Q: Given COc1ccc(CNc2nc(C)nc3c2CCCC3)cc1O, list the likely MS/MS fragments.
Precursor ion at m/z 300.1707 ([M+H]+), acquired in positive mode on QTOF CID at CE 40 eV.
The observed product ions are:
STRONG (above 30% of base peak): [137.0605 [C8H9O2+] 164.1189 [C9H14N3+]]
MEDIUM (5-30%): [94.0420 122.0371]
Ion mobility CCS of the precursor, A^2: 178.8
